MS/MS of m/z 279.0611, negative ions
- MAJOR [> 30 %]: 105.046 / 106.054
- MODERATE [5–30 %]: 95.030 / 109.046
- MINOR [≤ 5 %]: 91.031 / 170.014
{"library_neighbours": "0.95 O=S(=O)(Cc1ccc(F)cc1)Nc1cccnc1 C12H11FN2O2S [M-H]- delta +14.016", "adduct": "[M-H]-", "formula": "C13H13FN2O2S", "fragments": "109.046 C7H6F-; 106.054 C6H6N2-; 105.046 C6H5N2-; 95.030 C6H4F-", "smiles": "Cc1cccnc1NS(=O)(=O)Cc1cccc(F)c1", "instrument": "Bruker timsTOF Pro 2", "collision_energy": "40 eV", "ccs": "160.3"}
